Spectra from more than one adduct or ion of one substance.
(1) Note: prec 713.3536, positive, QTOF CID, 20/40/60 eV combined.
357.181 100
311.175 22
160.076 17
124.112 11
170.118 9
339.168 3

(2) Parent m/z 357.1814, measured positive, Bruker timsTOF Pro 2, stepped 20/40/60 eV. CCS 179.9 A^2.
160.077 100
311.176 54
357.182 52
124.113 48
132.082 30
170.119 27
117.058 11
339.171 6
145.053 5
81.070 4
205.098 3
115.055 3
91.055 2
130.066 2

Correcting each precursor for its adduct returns 356.1732 from 713.3536 as [2M+H]+, 356.1741 from 357.1814 as [M+H]+.
FORMULA: C20H24N2O4
FRAGMENTS: from the [M+H]+ precursor, 311.176 C19H23N2O2+; 170.119 C9H16NO2+; 160.077 C10H10NO+; 132.082 C9H10N+; 124.113 C8H14N+
SMILES: CN1C(=O)CC(C(=O)N2C(C(=O)O)CC3CCCCC32)c2ccccc21
